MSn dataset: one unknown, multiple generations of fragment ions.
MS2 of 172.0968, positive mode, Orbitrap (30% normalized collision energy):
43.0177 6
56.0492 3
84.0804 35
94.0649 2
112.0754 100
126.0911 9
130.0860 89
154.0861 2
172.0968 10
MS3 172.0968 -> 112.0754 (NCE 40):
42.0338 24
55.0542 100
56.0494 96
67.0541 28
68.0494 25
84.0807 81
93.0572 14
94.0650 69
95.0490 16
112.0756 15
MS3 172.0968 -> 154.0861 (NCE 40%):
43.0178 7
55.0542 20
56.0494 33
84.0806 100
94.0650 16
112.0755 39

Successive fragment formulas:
C8H14NO3+ -(C2H4O2)-> C6H10NO+
C8H14NO3+ -(H2O)-> C8H12NO2+
Question: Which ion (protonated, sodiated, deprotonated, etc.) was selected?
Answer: [M+H]+
Question: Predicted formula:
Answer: C8H13NO3
Question: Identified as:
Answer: 1-Acetylpiperidine-4-carboxylic acid
Question: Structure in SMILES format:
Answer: C(=O)(O)C1CCN(C(C)=O)CC1
